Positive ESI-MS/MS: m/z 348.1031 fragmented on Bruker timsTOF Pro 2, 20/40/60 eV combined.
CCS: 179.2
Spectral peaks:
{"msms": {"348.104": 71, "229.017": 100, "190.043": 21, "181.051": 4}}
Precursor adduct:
[M+Na]+
Calc. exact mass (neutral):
325.1136
State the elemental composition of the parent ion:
C19H19NNaO2S+
Main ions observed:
229.017 C10H8NNaO2S+; 190.043 C9H11NaOS+; 181.051 C10H8NNaO+
Identify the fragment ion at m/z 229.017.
C10H8NNaO2S+
Lost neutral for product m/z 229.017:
C9H11
Best-fit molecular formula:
C19H19NO2S
Degrees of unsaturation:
11
Functional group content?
benzene ring
Structure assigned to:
4-{[(3,5-dimethylphenyl)methanesulfinyl]methyl}-2-phenyl-1,3-oxazole
Suggested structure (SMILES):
Cc1cc(C)cc(CS(=O)Cc2coc(-c3ccccc3)n2)c1
